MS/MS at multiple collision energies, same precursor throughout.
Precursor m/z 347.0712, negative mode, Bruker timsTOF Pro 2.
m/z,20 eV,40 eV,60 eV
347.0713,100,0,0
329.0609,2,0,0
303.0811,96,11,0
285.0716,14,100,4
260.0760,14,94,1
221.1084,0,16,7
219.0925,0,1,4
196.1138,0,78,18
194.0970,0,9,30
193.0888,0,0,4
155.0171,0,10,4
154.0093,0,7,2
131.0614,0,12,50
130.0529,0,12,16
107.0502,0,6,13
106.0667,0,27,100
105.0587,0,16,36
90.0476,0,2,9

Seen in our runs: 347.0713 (C16H15N2O5S-) tops the low-energy scan, 106.0667 (C7H8N-) tops the high-energy scan.
{"adduct": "[M-H]-", "fragments": "303.0811 C15H15N2O3S-, 285.0716 C15H13N2O2S-, 260.0760 C14H14NO2S-, 155.0171 C7H7O2S-, 131.0614 C8H7N2-, 107.0502 C7H7O-, 106.0667 C7H8N-, 105.0587 C7H7N-", "formula": "C16H16N2O5S", "smiles": "Cc1cc(S(=O)(=O)Nc2cccc(C)c2C(N)=O)ccc1C(=O)O"}
